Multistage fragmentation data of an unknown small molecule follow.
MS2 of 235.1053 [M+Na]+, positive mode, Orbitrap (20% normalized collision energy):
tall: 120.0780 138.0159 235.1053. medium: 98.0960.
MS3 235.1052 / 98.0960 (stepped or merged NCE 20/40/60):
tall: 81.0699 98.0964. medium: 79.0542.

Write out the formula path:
C10H16N2NaO3+, minus C4H4NNaO3 gives C6H12N+
Determine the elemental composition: C10H16N2O3
Output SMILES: CC(NC(=O)N1CC2CCC1C2)C(=O)O
